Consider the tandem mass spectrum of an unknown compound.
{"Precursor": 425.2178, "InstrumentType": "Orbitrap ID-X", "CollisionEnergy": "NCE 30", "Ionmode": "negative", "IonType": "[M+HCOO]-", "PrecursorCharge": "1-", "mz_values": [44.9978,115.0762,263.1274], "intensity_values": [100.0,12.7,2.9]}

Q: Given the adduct [M+HCOO]-, what is the neutral mass? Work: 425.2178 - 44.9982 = 380.2196 Da.
Taking C21H32O6 from the 21 candidates at 5 ppm (-0.8 ppm error, RDBE 6).
Explaining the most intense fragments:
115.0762 C6H11O2-, loss of C16H22O6
44.9978 CHO2-, loss of C21H32O6
Fragment-to-structure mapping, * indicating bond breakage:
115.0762 *OC(=O)CCCCC
What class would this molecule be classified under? Organoheterocyclic compounds / Naphthofurans
The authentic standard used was (7,9b-Dihydroxy-6,6,9a-trimethyl-3-oxo-1,5,5a,7,8,9-hexahydrobenzo[e][2]benzofuran-5-yl) hexanoate, C21H32O6, SMILES CCCCCC(=O)OC1C=C2C(=O)OCC2(O)C2(C)CCC(O)C(C)(C)C12.
Without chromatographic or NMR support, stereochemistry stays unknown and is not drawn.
